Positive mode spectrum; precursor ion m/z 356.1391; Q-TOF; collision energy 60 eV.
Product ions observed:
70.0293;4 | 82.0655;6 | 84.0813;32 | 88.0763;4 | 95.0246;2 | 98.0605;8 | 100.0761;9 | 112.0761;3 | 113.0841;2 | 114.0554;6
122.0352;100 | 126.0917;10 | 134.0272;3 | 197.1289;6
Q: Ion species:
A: [M+H]+
Q: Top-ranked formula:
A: C14H21N5O4S
Q: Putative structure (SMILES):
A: O=C(Nc1ccnnc1)N1CCCC(S(=O)(=O)N2CCOCC2)C1
